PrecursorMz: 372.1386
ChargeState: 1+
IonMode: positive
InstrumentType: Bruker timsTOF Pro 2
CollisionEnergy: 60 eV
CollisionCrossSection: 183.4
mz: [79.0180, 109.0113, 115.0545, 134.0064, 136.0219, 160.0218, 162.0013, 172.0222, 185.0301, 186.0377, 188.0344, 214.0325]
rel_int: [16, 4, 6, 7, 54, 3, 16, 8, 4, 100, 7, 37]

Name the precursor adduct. [M+H]+. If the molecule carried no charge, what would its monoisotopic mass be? 371.1304. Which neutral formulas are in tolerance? C14H16F3N7O2 (-1.2 ppm), C19H21N3O3S (+2.6 ppm), C11H26ClN7OS2 (-4.2 ppm), C14H28Cl2N3O2P (+4.6 ppm), C18H20F3NO4 (-8.4 ppm); 93 CHNOPSFCl formulas within 10 ppm. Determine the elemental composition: C19H21N3O3S. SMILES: O=C(CCNCc1ccc(-c2nc3ccccc3s2)o1)N1CCOCC1.
